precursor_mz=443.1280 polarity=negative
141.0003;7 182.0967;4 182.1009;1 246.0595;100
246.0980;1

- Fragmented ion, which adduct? [M+HCOO]-
- Monoisotopic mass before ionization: 398.1300
- Formulas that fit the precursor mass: C21H22N2O4S (-0.6 ppm), C14H25ClFN4O4P (+3.0 ppm), C9H23ClF3N8O2P (-6.1 ppm), C18H26N2O4S2 (-9.0 ppm); 163 CHNOPSFCl formulas within 10 ppm
- Which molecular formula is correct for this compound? C21H22N2O4S
- Which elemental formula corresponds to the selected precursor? C22H23N2O6S-
- What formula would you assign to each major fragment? 246.0595 C13H12NO2S-, 141.0003 C6H5O2S-
- Candidate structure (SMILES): Cc1ccc(N(CCC(=O)NCc2ccco2)S(=O)(=O)c2ccccc2)cc1
- Instrument: Bruker timsTOF Pro 2
- Which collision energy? 40 eV
- CCS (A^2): 202.3
